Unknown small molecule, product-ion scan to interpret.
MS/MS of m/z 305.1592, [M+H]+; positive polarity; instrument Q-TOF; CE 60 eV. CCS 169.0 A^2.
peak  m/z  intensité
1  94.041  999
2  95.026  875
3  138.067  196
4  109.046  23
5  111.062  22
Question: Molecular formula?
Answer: C13H19F3N4O
Question: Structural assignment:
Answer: O=C(NCCNC1CCCC(C(F)(F)F)C1)c1ccn[nH]1
